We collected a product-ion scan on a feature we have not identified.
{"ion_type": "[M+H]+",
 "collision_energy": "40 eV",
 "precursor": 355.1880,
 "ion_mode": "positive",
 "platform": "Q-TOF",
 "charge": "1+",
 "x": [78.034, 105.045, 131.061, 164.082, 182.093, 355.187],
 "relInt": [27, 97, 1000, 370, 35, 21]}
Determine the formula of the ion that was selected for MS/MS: C18H23N6O2+. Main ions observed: 182.093 C8H12N3O2+, 164.082 C8H10N3O+, 131.061 C8H7N2+. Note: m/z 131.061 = C8H7N2+. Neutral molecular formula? C18H22N6O2. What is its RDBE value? 11. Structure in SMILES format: Cn1ccnc(NCC2CN(Cc3cn4ccccc4n3)CCO2)c1=O.
